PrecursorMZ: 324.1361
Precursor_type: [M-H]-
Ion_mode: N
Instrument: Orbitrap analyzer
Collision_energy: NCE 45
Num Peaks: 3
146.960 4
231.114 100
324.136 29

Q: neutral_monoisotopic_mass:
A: 325.1426
Q: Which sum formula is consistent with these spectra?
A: C18H19N3O3
Q: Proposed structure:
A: Cc1cc(NC(=O)CC(C)C)cc(-c2nc3ncccc3o2)c1O
